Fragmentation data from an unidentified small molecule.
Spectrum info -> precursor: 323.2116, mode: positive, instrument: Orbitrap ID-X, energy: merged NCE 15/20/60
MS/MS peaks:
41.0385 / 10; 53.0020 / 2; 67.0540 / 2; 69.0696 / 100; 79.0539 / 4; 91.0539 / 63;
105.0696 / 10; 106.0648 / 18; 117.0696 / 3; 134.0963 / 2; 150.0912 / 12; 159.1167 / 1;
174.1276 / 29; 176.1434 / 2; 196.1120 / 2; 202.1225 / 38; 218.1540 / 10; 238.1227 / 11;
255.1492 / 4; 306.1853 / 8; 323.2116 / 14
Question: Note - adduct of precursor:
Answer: [M+H]+
Question: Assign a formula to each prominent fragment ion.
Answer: 202.1225 C13H16NO+; 174.1276 C12H16N+; 106.0648 C7H8N+; 91.0539 C7H7+; 69.0696 C5H9+
Question: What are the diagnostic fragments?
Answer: 91.0539 = benzyl/tropylium
Question: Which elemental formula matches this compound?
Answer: C21H26N2O
Question: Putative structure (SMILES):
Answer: CC(C1CC1)N(Cc1ccccc1)C(=O)CC(N)c1ccccc1
